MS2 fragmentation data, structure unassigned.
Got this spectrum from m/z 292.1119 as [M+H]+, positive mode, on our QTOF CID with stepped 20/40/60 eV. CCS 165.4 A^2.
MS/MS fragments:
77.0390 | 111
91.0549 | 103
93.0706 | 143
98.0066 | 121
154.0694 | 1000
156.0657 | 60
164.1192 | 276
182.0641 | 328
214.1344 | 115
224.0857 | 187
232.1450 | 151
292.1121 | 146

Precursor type [M+H]+; M(neutral) = 292.1119 - 1.0073 = 291.1046 Da.
10 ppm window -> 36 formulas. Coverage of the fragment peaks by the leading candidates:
C14H17N3O2S +1.6 ppm, 98%
C11H18FN3O3S -2.3 ppm, 96%
C12H22NO3PS -4.0 ppm, 83%
C9H18ClN7S +4.6 ppm, 87%
Tie-break: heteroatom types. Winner C14H17N3O2S (+1.6 ppm, RDBE 8); runner-up C11H18FN3O3S needs more element kinds.
Peak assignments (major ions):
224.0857 C10H14N3OS+, loss of C4H4O
182.0641 C9H12NOS+, loss of C5H6N2O
154.0694 C8H12NS+, loss of C6H6N2O2
98.0066 C4H4NS+, loss of C10H14N2O2
Structural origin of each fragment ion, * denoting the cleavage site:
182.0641 *Cn1c2c(sc1=O)CCCCC2
Candidate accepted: C1CC1c1nc(Cn2c3c(sc2=O)CCCCC3)no1, C14H17N3O2S.
